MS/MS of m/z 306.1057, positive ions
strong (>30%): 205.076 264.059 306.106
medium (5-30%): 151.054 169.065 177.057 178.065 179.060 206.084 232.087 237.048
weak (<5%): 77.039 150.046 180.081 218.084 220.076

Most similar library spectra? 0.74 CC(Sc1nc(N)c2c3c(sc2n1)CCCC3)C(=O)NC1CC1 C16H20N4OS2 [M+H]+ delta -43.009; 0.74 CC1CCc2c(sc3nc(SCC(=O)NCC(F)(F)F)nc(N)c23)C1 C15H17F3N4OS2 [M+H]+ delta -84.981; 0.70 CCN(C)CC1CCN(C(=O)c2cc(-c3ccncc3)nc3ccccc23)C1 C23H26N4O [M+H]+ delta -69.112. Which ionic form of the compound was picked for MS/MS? [M+H]+. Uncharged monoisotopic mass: 305.0987. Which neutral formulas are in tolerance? C18H15N3S (-0.8 ppm), C7H15ClF3N7O (+1.8 ppm), C9H21ClFN3O3S (+2.6 ppm), C20H16ClN (+4.2 ppm), C7H17F2N5O4S (+4.9 ppm); 23 CHNOPSFCl formulas within 5 ppm. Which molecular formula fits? C18H15N3S. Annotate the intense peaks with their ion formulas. 264.059 C15H10N3S+; 232.087 C15H10N3+; 77.039 C6H5+. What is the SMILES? CCCSc1nnc2c3ccccc3c3ccccc3c2n1. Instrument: Orbitrap ID-X, MSn scans merged into one pseudo-MS2. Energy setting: stepped or merged NCE 20/40/45/60.
